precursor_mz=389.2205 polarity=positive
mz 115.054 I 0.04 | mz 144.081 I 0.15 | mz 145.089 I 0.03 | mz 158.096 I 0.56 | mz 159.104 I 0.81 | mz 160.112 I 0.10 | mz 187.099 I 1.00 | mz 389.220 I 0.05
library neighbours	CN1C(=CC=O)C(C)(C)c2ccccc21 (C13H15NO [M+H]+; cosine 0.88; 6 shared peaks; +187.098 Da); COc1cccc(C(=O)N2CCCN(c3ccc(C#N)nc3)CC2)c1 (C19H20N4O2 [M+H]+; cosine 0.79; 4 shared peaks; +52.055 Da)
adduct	[M]+
candidate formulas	C23H35NS2 (-0.1 ppm), C15H28F5N5O (-0.9 ppm), C23H27N5O (-1.3 ppm), C16H33F2NO7 (-3.8 ppm); 24 CHNOPSFCl formulas within 5 ppm
formula	C23H27N5O
smiles	c1ccc2nnc(C3CCCN(C(=O)C4(c5ccc(N(C)C)cc5)CC4)C3)n2c1
name	N,N-dimethyl-4-[1-(3-{[1,2,4]triazolo[4,3-a]pyridin-3-yl}piperidine-1-carbonyl)cyclopropyl]aniline
instrument	Orbitrap ID-X
collision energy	merged NCE 20/30/60
